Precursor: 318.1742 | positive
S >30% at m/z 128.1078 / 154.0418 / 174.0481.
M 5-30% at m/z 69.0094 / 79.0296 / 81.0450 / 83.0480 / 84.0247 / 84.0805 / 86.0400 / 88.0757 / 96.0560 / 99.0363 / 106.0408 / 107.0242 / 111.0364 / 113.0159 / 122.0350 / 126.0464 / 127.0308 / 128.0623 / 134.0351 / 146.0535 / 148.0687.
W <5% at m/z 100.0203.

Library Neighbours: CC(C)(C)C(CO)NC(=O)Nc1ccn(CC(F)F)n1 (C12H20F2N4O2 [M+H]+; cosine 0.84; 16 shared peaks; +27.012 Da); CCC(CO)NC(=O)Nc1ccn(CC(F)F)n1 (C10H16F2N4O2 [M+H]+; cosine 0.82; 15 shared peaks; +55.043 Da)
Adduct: [M+H]+
Candidate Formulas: C13H21F2N5O2 (+1.9 ppm), C19H19N5 (+9.1 ppm), C15H24FNO5 (+9.7 ppm); 23 CHNOPSFCl formulas within 10 ppm
Formula: C13H21F2N5O2
Rdbe: 5
Smiles: CC(CNC(=O)Nc1ccn(CC(F)F)n1)N1CCOCC1
Name: 3-[1-(2,2-difluoroethyl)-1H-pyrazol-3-yl]-1-[2-(morpholin-4-yl)propyl]urea
Instrument: Bruker timsTOF Pro 2
Collision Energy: 60 eV
Ccs: 171.9
